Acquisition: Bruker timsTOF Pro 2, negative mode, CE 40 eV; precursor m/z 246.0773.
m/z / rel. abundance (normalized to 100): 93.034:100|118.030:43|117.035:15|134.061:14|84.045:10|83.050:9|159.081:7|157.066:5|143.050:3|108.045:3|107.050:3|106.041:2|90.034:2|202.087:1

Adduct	[M-H]-
Formula	C13H13NO4
Rdbe	8
Smiles	O=C(O)C1(C(=O)NC2COc3ccccc32)CC1
